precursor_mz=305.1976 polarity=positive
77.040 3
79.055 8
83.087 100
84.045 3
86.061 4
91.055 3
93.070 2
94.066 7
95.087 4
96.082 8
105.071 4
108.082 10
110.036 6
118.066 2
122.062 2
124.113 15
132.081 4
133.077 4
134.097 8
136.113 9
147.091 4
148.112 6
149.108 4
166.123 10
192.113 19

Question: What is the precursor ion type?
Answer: [M+H]+
Question: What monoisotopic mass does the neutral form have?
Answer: 304.1899
Question: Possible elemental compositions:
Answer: C16H24N4O2 (+1.3 ppm), C15H29ClN2O2 (-4.7 ppm), C11H24F4N4O (+5.6 ppm), C9H21FN10O (+6.4 ppm), C14H23F3N4 (+9.3 ppm); 12 CHNOPSFCl formulas within 10 ppm
Question: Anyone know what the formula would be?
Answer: C16H24N4O2
Question: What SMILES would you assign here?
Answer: Cc1c(C(=O)N2CC(O)C3(CC3)C2)nnn1CC1CCCC1
Question: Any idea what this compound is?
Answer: 5-[1-(cyclopentylmethyl)-5-methyl-1H-1,2,3-triazole-4-carbonyl]-5-azaspiro[2.4]heptan-7-ol
Question: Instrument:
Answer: Bruker timsTOF Pro 2
Question: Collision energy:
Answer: 40 eV
Question: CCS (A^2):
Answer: 177.1
